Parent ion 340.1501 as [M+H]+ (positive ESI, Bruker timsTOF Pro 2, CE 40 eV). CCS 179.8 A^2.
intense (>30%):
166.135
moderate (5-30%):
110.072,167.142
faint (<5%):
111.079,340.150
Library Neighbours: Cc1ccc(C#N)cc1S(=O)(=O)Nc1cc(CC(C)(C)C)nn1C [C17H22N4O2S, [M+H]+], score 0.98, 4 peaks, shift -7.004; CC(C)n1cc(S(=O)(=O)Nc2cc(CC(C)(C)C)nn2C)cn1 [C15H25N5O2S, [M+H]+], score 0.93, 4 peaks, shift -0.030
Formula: C16H22FN3O2S
Smiles: Cc1cc(F)cc(S(=O)(=O)Nc2cc(CC(C)(C)C)nn2C)c1
